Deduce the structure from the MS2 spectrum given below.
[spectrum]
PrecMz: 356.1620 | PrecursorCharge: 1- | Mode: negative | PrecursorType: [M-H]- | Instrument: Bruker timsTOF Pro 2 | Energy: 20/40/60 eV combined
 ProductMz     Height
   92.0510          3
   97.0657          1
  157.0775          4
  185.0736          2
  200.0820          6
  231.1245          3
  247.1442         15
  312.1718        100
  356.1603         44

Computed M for [M-H]-: 356.1620 + 1.0073 = 357.1693
Within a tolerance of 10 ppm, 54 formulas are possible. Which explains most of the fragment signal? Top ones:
C12H23N9O2S -0.7 ppm, 100%
C19H23N3O4 +1.2 ppm, 99%
C17H28NO5P -3.5 ppm, 100%
Parsimony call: C19H23N3O4 (+1.2 ppm, RDBE 10) beats C12H23N9O2S, which covers the fragments equally but needs more heteroatom kinds.
Formulas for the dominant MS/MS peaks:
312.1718 C18H22N3O2-, loss of carbon dioxide (CO2)
231.1245 C14H17NO2-, loss of C5H5N2O2
200.0820 C11H10N3O-, loss of C8H12O3
157.0775 C10H9N2-, loss of C9H13NO4
Putative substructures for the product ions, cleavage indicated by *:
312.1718 *c1cnn(-c2ccc(C(=O)NCC3CCCCC3O)cc2)c1C
231.1245 *c1ccc(C(=O)NCC2CCCCC2O)cc1
200.0820 *NC(=O)c1ccc(-n2ncc(*)c2C)cc1
157.0775 *c1ccc(-n2ncc(*)c2C)cc1
Match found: C19H23N3O4 / c1cc(C(=O)NCC2CCCCC2O)ccc1-n1ncc(C(=O)O)c1C
